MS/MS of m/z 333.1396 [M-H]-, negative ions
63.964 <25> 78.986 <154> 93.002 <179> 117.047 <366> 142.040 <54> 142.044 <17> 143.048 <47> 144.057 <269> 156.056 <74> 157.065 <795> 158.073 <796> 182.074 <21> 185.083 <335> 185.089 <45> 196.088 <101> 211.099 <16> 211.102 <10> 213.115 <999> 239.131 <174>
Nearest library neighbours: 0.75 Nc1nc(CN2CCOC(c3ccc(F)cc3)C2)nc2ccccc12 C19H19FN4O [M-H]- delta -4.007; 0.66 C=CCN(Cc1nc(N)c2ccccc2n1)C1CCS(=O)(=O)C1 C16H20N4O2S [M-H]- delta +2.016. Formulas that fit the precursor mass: C16H22N4O2S (+1.6 ppm), C8H18F4N8O2 (-6.0 ppm), C16H19FN4O3 (+8.3 ppm); 54 CHNOPSFCl formulas within 10 ppm. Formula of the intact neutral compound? C16H22N4O2S. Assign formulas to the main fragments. 213.115 C12H13N4-, 185.083 C10H9N4-, 158.073 C9H8N3-. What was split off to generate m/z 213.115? C4H8O2S. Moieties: sulfone; tertiary amine; benzene ring; pyrimidine. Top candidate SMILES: CC(CS(C)(=O)=O)N(Cc1nc(N)c2ccccc2n1)C1CC1. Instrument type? Bruker timsTOF Pro 2. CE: 40 eV. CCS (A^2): 175.3.
